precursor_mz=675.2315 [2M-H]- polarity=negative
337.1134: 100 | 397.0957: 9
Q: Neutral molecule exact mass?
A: 338.1201
Q: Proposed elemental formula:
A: C18H18N4OS
Q: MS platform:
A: Bruker timsTOF Pro 2
Q: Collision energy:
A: 20 eV
Q: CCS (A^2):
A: 251.3
